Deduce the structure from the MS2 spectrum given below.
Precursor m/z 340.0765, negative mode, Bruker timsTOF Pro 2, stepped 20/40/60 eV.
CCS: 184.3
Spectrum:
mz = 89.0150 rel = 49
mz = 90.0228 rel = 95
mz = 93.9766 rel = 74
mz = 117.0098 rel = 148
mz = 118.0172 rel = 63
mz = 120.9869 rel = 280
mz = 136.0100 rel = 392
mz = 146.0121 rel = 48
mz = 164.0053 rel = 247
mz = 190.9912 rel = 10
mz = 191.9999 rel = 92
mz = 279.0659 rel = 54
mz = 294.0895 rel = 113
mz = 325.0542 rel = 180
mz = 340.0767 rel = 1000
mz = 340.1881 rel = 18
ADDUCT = [M-H]-
NEUTRAL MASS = 341.0834
PRECURSOR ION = C17H14N3O3S-
FRAGMENTS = 325.0542 C16H11N3O3S-; 164.0053 C7H4N2OS-; 136.0100 C6H4N2S-; 120.9869 C5HN2S-; 117.0098 C6HN2O-
NEUTRAL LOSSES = CH3 (a methyl radical) to 325.0542
FORMULA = C17H15N3O3S
RDBE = 12
GROUPS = amide; methoxy; nitrile; thioether; benzene ring; pyridine
SMILES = COc1ccc2c(c1)CCN2C(=O)c1cc(C#N)c(SC)[nH]c1=O
